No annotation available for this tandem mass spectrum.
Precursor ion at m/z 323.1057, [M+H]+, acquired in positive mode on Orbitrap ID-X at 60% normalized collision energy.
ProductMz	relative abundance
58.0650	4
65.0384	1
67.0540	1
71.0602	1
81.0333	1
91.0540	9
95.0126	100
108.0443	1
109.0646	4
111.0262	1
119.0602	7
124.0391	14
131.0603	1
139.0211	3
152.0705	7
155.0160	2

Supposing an [M+H]+ ion, M works out to 323.1057 - 1.0073 = 322.0984 Da.
With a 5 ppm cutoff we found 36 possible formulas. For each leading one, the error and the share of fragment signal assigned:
C15H18N2O4S -0.9 ppm, 100%
C10H19ClN6O2S +1.7 ppm, 100%
C13H12F2N6O2 -1.7 ppm, 97%
C9H19N6O3PS +2.3 ppm, 100%
C12H19FN2O5S -4.5 ppm, 100%
Equally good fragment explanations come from C15H18N2O4S and C10H19ClN6O2S. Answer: C15H18N2O4S, with -0.9 ppm error and RDBE 8.
Subformula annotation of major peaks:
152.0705 C8H10NO2+, loss of C7H9NO2S
124.0391 C6H6NO2+, loss of C9H13NO2S
119.0602 C7H7N2+, loss of C8H12O4S
95.0126 C5H3O2+, loss of C10H16N2O2S
91.0540 C7H7+, loss of C8H12N2O4S
Spectrum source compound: C(CNC(=O)c1ccco1)CNS(=O)(=O)c1ccc(C)cc1, C15H18N2O4S.
